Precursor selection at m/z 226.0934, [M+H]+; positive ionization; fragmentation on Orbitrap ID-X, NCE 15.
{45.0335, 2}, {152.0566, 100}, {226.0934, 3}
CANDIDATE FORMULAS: C8H11N5O3 (-0.3 ppm), C6H13F2N5S (+0.7 ppm), C8H19NO2S2 (+1.8 ppm)
FORMULA: C8H11N5O3
CLASS: Organoheterocyclic compounds > Imidazopyrimidines > Purines and purine derivatives
NP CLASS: Alkaloids; Pseudoalkaloids
SMILES: c12[nH]c(N)nc(=O)c1ncn2COCCO
NAME: acyclovir
